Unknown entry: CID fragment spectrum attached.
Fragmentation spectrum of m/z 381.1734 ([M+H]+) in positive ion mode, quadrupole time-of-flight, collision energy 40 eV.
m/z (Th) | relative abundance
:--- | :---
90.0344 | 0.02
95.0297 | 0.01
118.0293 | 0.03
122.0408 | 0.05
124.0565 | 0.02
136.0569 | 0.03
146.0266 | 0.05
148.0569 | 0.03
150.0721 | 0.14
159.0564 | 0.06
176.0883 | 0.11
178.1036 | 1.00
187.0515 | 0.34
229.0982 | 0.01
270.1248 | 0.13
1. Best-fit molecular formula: C21H21FN4O2
2. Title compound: N-[1-(3-fluorophenyl)piperidin-3-yl]-3-(5-methyl-1,3,4-oxadiazol-2-yl)benzamide
3. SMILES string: c1(-c2nnc(C)o2)cccc(C(=O)NC2CCCN(c3cccc(F)c3)C2)c1
